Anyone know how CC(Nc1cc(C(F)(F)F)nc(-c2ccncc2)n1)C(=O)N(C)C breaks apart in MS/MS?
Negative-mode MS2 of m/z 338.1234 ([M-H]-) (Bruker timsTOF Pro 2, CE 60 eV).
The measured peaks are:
<mz_array>238.060 239.056 100.000 184.030 278.042 169.052 204.037 120.006 129.045 253.072 237.039 100.005 184.034 280.081 264.050 68.996</mz_array>
<intensity_array>100 75 34 17 16 15 15 12 9 6 6 5 5 5 5 4</intensity_array>
<annotation>"C11H7F3N3-" "C10H6F3N4-" "" "C10H3FN3-" "C12H5F3N4O-" "C9H5N4-" "C10H4F2N3-" "" "" "C11H8F3N4-" "C10H4F3N4-" "" "" "C12H9F3N5-" "" "CF3-"</annotation>
